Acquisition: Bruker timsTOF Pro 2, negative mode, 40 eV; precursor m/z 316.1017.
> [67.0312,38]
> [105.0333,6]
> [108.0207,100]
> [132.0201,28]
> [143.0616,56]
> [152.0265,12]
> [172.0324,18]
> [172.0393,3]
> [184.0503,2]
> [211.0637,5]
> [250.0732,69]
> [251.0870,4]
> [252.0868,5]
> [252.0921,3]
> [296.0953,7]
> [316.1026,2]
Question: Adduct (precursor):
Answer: [M-H]-
Question: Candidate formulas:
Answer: C15H13F2N5O (+0.5 ppm), C14H20FNO4S (-2.3 ppm), C10H19F3N3O3P (-8.3 ppm); 48 CHNOPSFCl formulas within 10 ppm
Question: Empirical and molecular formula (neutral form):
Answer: C15H13F2N5O
Question: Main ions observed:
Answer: 250.0732 C13H8N5O-; 143.0616 C9H7N2-; 108.0207 C4H2N3O-
Question: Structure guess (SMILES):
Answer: n1cccn1-c1cccc(C(=O)Nc2ccn(CC(F)F)n2)c1
Question: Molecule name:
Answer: N-[1-(2,2-difluoroethyl)-1H-pyrazol-3-yl]-3-(1H-pyrazol-1-yl)benzamide
